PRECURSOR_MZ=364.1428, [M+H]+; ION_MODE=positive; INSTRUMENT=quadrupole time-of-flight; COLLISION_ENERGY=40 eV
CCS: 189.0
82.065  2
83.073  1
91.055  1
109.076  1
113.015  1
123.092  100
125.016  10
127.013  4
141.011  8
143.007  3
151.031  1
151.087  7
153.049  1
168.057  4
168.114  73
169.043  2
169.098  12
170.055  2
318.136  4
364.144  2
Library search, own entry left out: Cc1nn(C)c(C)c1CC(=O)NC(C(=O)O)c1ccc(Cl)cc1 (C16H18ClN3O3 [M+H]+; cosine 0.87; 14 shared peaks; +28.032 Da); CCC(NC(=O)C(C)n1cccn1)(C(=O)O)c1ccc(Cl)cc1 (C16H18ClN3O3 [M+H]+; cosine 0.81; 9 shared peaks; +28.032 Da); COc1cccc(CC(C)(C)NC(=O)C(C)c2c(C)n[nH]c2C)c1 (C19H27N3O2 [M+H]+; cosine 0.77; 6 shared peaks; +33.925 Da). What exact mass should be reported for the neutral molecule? 363.1350. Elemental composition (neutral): C18H22ClN3O3. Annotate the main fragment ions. 318.136 C17H21ClN3O+; 168.114 C8H14N3O+; 168.057 C9H11ClN+; 151.087 C8H11N2O+; 141.011 C7H6ClO+; 125.016 C7H6Cl+; 123.092 C7H11N2+. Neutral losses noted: CH2O2 (formic acid (or H2O + CO)) to 318.136. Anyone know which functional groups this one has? carboxylic acid; amide; benzene ring; pyrazole; aryl chloride. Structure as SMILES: CCC(NC(=O)Cc1c(C)nn(C)c1C)(C(=O)O)c1ccc(Cl)cc1.
